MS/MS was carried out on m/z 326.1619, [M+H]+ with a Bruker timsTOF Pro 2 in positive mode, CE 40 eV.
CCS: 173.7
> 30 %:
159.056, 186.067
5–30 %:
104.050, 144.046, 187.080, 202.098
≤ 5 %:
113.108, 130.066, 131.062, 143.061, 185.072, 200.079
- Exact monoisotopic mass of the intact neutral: 325.1539
- So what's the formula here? C17H19N5O2
- Annotated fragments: 186.067 C10H8N3O+; 144.046 C9H6NO+; 130.066 C9H8N+; 104.050 C7H6N+
- Compound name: 1-cyclopropyl-4-[5-methyl-2-(4H-1,2,4-triazol-4-yl)benzoyl]piperazin-2-one
- SMILES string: Cc1ccc(-n2cnnc2)c(C(=O)N2CCN(C3CC3)C(=O)C2)c1
